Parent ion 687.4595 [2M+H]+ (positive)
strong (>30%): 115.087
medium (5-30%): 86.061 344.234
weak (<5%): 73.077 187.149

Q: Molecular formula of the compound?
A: C20H29N3O2
Q: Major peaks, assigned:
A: 344.234 C20H30N3O2+; 115.087 C5H11N2O+; 86.061 C4H8NO+
Q: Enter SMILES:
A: c1(C2CCCCC2)ccc(CCNC(=O)N2CCNC(=O)CC2)cc1
Q: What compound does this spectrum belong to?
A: N-[2-(4-cyclohexylphenyl)ethyl]-5-oxo-1,4-diazepane-1-carboxamide
Q: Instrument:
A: Bruker timsTOF Pro 2
Q: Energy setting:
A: 40 eV
Q: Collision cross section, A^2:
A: 265.5
